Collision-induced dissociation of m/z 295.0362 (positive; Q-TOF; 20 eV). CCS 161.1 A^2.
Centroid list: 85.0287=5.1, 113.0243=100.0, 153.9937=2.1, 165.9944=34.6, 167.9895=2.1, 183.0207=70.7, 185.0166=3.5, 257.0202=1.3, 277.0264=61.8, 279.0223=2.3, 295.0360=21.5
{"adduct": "[M+H]+", "formula": "C10H9F3N2O3S", "smiles": "O=C(O)C1CC1C(=O)NCc1nc(C(F)(F)F)cs1"}
